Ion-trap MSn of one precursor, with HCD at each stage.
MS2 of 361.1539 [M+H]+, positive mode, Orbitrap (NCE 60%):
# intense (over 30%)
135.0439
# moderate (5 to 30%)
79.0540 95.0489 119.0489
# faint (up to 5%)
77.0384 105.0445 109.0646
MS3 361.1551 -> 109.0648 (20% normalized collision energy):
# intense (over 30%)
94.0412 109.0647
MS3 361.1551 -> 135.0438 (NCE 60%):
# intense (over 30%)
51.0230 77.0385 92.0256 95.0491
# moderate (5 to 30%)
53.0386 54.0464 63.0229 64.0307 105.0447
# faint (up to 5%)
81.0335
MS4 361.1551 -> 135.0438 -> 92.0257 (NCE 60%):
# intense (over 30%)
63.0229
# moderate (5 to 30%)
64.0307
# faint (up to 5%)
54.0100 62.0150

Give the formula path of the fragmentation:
C22H21N2O3+ -(C15H12N2O2)-> C7H9O+
C22H21N2O3+ -(C14H14N2O)-> C8H7O2+ -(C2H3O)-> C6H4O+
- Anyone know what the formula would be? C22H20N2O3
- Structure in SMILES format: COc1ccccc1C(=O)Nc1cccc(NC(=O)c2cccc(C)c2)c1
